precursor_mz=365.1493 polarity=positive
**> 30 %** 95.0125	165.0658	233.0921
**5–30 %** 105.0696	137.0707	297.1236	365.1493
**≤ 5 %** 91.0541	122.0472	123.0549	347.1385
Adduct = [M+H]+
Neutral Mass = 364.1423
Formula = C21H20N2O4
Fragments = 297.1236 C17H17N2O3+, 233.0921 C12H13N2O3+, 165.0658 C8H9N2O2+, 137.0707 C7H9N2O+, 105.0696 C8H9+, 95.0125 C5H3O2+
Smiles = c1ccccc1CCC(=O)Nc1ccc(OC)c(NC(=O)c2ccco2)c1
Instrument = Orbitrap ID-X
Collision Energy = merged NCE 20/30/60
